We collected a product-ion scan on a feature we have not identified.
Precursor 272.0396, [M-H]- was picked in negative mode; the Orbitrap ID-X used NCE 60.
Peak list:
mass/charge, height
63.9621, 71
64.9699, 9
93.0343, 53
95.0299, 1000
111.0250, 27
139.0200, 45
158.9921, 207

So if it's [M-H]-, the molecule itself is 272.0396 + 1.0073 = 273.0469 Da.
14 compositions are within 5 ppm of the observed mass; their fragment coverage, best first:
C11H12FNO4S -0.8 ppm, 100%
C6H13ClFN5O2S +2.3 ppm, 100%
C9H6F3N5O2 -1.8 ppm, 80%
C10H10F2N3O2P -3.6 ppm, 80%
C11H10ClF2N3O -4.3 ppm, 80%
Result: C11H12FNO4S (-0.8 ppm, RDBE 6). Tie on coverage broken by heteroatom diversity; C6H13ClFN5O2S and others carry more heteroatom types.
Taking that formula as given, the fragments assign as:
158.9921 C6H4FO2S-, loss of C5H7NO2
95.0299 C6H4F-, loss of C5H7NO4S
63.9621 O2S-, loss of C11H11FNO2
Parts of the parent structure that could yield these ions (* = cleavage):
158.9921 *S(=O)(=O)c1ccc(F)cc1
95.0299 *c1ccc(F)cc1
ID: O=C(O)C1CCCN1S(=O)(=O)c1ccc(F)cc1  FORMULA: C11H12FNO4S
